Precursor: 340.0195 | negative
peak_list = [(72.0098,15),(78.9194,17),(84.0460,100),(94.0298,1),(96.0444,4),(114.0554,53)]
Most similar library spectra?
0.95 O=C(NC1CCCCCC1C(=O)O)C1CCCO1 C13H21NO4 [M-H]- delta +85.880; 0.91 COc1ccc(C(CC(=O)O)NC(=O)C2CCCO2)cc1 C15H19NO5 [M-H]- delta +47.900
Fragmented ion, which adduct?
[M-H]-
Which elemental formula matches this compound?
C14H16BrNO4
Interpreted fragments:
114.0554 C5H8NO2-, 96.0444 C5H6NO-, 84.0460 C4H6NO-, 78.9194 Br-, 72.0098 C2H2NO2-
Are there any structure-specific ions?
78.9194 = bromide
Which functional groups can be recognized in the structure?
carboxylic acid; amide; benzene ring; aryl bromide
Identify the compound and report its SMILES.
O=C(O)CC(NC(=O)C1CCCO1)c1cccc(Br)c1
Instrument:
Bruker timsTOF Pro 2
Energy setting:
60 eV
CCS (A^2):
173.2
